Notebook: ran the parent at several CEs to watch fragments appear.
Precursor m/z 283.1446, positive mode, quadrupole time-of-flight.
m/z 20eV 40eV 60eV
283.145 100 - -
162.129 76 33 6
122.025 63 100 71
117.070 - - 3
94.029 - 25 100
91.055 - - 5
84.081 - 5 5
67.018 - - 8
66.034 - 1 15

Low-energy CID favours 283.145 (C17H19N2O2+), whereas high-energy CID favours 94.029 (C5H4NO+).
Give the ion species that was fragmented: [M+H]+
Fragment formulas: 162.129 C11H16N+; 122.025 C6H4NO2+; 94.029 C5H4NO+; 66.034 C4H4N+
What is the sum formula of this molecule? C17H18N2O2
Output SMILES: O=C(c1cccnc1O)N1CCC(c2ccccc2)CC1
Title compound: 3-(4-phenylpiperidine-1-carbonyl)pyridin-2-ol
